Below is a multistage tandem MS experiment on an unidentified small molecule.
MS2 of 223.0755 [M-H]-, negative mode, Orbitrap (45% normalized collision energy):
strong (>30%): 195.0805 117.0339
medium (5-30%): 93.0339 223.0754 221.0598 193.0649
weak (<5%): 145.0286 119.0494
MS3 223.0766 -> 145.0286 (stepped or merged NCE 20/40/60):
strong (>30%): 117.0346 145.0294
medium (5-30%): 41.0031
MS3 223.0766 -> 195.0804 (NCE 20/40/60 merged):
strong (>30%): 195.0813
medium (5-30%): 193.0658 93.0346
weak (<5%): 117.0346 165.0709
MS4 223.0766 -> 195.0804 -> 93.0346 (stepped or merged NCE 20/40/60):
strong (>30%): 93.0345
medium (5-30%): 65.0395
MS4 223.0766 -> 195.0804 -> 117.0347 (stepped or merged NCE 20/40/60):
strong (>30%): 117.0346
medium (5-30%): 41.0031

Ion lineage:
C15H11O2- -(C6H6)-> C9H5O2-
C15H11O2- -(CO)-> C14H11O- -(C8H6)-> C6H5O-
C15H11O2- -(CO)-> C14H11O- -(C6H6)-> C8H5O-
1. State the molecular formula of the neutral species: C15H12O2
2. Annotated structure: O=C(C=Cc1ccccc1O)c1ccccc1
3. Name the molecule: 2-Hydroxychalcone
